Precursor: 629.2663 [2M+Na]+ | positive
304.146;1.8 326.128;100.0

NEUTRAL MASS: 303.1383
FORMULA: C16H18FN3O2
FRAGMENTS: 326.128 C16H18FN3NaO2+
RDBE: 9
INSTRUMENT: Bruker timsTOF Pro 2
COLLISION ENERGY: 40 eV
CCS: 247.8
